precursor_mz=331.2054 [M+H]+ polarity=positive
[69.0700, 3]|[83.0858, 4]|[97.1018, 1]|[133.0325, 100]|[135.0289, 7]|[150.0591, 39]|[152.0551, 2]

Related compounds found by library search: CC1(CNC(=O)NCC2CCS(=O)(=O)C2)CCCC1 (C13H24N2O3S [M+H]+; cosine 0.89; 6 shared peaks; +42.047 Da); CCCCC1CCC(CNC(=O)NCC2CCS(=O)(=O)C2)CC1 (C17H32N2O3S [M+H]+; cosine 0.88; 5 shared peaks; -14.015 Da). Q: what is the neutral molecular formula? C16H30N2O3S. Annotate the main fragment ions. 150.0591 C5H12NO2S+, 133.0325 C5H9O2S+, 83.0858 C6H11+. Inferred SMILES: CC(CCC1CCCCC1)NC(=O)NCC1CCS(=O)(=O)C1. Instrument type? Bruker timsTOF Pro 2. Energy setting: 40 eV. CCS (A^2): 186.6.
